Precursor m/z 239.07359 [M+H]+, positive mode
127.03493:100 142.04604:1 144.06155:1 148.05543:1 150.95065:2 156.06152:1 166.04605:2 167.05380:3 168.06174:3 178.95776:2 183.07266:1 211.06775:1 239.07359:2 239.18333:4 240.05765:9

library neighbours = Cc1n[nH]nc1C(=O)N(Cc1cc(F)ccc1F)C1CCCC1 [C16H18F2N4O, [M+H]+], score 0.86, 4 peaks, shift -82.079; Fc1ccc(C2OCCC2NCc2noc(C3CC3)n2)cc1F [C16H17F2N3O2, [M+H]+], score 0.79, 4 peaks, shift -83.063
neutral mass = 238.0666
candidate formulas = C10H16F2S2 (+0.7 ppm), C10H8F2N4O (-1.3 ppm), C7H15ClN4OS (+3.4 ppm), C6H15N4O2PS (+4.1 ppm); 8 CHNOPSFCl formulas within 5 ppm
formula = C10H8F2N4O
class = Carboxylic acid derivatives
smiles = NC(=O)c1cn(Cc2c(F)cccc2F)nn1
name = Rufinamide
instrument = Orbitrap ID-X
collision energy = NCE 20
